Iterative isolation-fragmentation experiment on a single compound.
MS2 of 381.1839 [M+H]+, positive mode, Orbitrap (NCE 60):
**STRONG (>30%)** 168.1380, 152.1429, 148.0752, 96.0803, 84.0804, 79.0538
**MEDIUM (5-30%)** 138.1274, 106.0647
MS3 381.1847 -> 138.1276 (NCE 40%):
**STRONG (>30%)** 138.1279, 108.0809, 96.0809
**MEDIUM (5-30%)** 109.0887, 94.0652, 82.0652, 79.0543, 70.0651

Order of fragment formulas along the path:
C19H29N2O4S+ -(C10H13NO4S)-> C9H16N+
{"formula": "C19H28N2O4S", "smiles": "c1(NC(C)=O)cc(S(=O)(=O)N2CCCC(CC3CCOC3)C2)ccc1C"}
